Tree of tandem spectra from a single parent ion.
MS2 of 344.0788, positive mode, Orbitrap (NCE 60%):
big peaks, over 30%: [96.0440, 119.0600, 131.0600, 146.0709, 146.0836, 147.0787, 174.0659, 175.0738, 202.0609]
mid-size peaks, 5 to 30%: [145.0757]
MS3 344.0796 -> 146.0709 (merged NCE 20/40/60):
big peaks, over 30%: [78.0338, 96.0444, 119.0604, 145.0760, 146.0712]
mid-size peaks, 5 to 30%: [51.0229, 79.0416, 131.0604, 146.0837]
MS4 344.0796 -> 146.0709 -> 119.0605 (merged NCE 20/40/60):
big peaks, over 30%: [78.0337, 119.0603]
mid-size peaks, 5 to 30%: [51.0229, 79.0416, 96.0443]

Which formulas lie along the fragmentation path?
C17H15ClN3O3+ -(C9H7ClO3)-> C8H8N3+ -(CHN)-> C7H7N2+
Ion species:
[M+H]+
Suggest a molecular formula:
C17H14ClN3O3
What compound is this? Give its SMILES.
Cc1nc2ccccn2c(=O)c1NC(=O)COc1ccc(Cl)cc1
